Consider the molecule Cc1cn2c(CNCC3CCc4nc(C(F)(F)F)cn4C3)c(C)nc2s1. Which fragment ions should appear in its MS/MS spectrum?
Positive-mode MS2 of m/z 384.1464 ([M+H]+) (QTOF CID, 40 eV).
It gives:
strong (>30%): 165.049 [C8H9N2S+]
medium (5-30%): 153.049 [C7H9N2S+] 167.046 344.135 [C17H19FN5S+] 364.142 [C17H20F2N5S+]
weak (<5%): 212.100 [C10H12F2N3+] 324.129 [C17H18N5S+]
Ion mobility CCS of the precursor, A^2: 174.0
